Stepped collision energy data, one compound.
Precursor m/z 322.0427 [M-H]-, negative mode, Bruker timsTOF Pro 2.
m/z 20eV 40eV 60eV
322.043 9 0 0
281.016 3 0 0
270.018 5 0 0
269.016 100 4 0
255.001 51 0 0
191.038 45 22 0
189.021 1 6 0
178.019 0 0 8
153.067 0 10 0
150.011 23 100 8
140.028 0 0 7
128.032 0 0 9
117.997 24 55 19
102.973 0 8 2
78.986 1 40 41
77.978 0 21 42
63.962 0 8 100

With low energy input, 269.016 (C11H10ClN2O2S-) is the prominent product ion; with high energy input, 63.962 (O2S-) is.
- Label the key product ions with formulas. 269.016 C11H10ClN2O2S-; 255.001 C10H8ClN2O2S-; 191.038 C10H8ClN2-; 78.986 CH3O2S-; 77.978 CH2O2S-; 63.962 O2S-
- Neutral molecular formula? C14H14ClN3O2S
- What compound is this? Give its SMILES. N#CCCCS(=O)(=O)Cc1ccn(-c2ccc(Cl)cc2)n1
- Name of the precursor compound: 4-{[1-(4-chlorophenyl)-1H-pyrazol-3-yl]methanesulfonyl}butanenitrile
